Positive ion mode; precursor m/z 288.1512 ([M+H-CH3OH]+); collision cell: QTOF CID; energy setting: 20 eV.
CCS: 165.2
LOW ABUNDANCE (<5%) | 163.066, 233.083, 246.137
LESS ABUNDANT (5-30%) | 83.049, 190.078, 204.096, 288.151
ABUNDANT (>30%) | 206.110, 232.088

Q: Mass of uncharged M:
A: 319.1696
Q: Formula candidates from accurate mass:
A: C8H24F2N7O2P (+1.3 ppm), C17H22FN3O2 (+1.7 ppm), C15H27FNO3P (-3.5 ppm), C10H19F2N9O (+6.5 ppm); 21 CHNOPSFCl formulas within 10 ppm
Q: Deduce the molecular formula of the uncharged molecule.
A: C17H22FN3O2
Q: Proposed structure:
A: COC(C)(C)CC(=O)N1CCN(c2cccc(F)c2C#N)CC1
Q: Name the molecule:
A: 2-fluoro-6-[4-(3-methoxy-3-methylbutanoyl)piperazin-1-yl]benzonitrile
